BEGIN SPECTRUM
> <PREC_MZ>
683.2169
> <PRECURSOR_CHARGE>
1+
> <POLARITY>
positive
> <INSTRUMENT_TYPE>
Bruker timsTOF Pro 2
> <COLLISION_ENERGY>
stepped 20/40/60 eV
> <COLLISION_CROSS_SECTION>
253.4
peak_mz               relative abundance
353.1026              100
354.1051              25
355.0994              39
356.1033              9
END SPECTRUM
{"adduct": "[2M+Na]+", "neutral_mass": "330.1135", "formula": "C18H19ClN2O2", "fragments": "353.1026 C18H19ClN2NaO2+"}
